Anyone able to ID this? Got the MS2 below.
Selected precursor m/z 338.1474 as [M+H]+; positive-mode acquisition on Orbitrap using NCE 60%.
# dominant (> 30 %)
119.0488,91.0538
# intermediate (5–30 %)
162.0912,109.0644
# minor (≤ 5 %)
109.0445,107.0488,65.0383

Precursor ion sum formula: C17H19F3N3O+. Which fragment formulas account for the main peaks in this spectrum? 162.0912 C10H12NO+, 119.0488 C8H7O+, 91.0538 C7H7+. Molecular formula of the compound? C17H18F3N3O. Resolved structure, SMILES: Cc1ccccc1C(=O)NCCn1nc(C(F)(F)F)cc1C1CC1.
